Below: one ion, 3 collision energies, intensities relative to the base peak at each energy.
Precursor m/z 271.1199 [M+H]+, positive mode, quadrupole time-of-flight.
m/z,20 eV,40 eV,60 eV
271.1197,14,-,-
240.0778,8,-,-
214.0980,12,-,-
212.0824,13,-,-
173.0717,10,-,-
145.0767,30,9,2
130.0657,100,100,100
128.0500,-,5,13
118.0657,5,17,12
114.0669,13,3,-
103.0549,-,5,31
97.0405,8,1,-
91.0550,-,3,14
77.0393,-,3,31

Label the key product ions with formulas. 214.0980 C12H12N3O+; 212.0824 C12H10N3O+; 130.0657 C9H8N+; 128.0500 C9H6N+; 118.0657 C8H8N+; 114.0669 C4H8N3O+; 77.0393 C6H5+
Formula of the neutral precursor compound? C14H14N4O2
Elucidated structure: CNC(=O)Cc1noc(Cc2c[nH]c3ccccc23)n1
